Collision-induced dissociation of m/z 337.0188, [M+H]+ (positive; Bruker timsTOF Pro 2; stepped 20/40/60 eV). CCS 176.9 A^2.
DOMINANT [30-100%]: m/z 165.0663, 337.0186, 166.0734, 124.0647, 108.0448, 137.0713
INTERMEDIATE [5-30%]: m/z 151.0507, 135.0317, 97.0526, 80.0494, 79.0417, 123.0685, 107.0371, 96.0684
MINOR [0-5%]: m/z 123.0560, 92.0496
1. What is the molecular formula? C14H13BrN2O3
2. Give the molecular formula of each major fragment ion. 166.0734 C8H10N2O2+, 165.0663 C8H9N2O2+, 151.0507 C7H7N2O2+, 137.0713 C7H9N2O+, 135.0317 C7H5NO2+, 124.0647 C6H8N2O+, 108.0448 C6H6NO+, 80.0494 C5H6N+
3. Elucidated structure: c1cc(NC(=O)COc2ccc(Br)cc2)cn(C)c1=O
